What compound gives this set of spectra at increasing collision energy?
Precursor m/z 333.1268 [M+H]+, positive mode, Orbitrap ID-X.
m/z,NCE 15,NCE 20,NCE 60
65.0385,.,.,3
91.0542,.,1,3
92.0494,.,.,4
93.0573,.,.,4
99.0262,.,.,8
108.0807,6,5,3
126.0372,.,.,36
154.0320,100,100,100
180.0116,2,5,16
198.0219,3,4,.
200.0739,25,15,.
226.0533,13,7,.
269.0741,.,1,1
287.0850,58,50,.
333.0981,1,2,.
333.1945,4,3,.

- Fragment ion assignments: 287.0850 C15H15N2O2S+; 226.0533 C10H12NO3S+; 200.0739 C9H14NO2S+; 180.0116 C8H6NO2S+; 154.0320 C7H8NOS+; 126.0372 C6H8NS+
- Which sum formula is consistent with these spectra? C17H20N2O3S
- Predicted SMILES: O=C(OCC)c1c(NC(=O)Nc2ccccc2C)sc(C)c1C
